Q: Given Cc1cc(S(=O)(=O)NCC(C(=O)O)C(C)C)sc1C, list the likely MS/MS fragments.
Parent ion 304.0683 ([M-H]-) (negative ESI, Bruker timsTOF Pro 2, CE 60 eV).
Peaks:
>30%: m/z 77.965
5-30%: m/z 111.027, 189.999
CCS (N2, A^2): 179.2
